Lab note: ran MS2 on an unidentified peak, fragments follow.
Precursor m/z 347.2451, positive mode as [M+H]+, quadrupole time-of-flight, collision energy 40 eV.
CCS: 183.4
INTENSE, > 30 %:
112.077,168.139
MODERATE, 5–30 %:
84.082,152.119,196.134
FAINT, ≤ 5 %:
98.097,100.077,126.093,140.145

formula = C19H30N4O2
smiles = CC(C)CC(C(=O)N1CCCC(c2ncc[nH]2)C1)N1CCCCC1=O
name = 1-{1-[3-(1H-imidazol-2-yl)piperidin-1-yl]-4-methyl-1-oxopentan-2-yl}piperidin-2-one
